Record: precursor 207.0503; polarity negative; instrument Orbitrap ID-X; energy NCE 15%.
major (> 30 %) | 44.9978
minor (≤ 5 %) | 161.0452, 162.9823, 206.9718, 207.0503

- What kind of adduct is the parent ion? [M+HCOO]-
- Formula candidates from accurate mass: C7H11FOS (+3.9 ppm), C6H10O5 (-4.5 ppm)
- Formula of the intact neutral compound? C6H10O5
- What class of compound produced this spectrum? Organoheterocyclic compounds > Oxepanes
- Molecular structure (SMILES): OC1C(O)C(O)C2OC2C1O
- Name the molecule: conduritol b epoxide
